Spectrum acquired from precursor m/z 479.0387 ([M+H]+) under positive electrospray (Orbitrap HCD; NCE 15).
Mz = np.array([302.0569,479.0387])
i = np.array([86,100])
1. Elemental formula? C20H13ClF2N4O4S
2. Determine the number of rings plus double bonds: 15
3. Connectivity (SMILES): COc1ncc(-c2ccc3ncc(Cl)c(=O)n3c2)cc1NS(=O)(=O)c1ccc(F)cc1F
4. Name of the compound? PI3K/mTOR Inhibitor-2
